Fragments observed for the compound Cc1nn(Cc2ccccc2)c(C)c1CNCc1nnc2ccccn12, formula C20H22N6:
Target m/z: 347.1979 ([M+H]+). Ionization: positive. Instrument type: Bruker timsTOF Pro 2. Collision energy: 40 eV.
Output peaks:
strong (>30%): 199.1233 [C13H15N2+] 91.0549 [C7H7+]
medium (5-30%): 120.0561 [C6H6N3+]
weak (<5%): 113.0713
CCS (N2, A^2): 171.2
